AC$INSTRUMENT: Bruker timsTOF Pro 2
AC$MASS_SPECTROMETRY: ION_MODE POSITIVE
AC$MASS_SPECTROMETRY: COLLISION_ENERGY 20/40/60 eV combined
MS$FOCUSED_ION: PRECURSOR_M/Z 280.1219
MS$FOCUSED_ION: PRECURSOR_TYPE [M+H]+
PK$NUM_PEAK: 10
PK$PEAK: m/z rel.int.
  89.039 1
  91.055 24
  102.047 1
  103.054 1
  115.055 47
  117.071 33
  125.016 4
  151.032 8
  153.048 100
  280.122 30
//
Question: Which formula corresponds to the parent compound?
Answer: C14H18ClN3O
Question: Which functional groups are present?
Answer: benzene ring, aryl chloride
Question: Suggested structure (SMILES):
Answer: CCCc1nnc(NCc2c(Cl)cccc2CC)o1
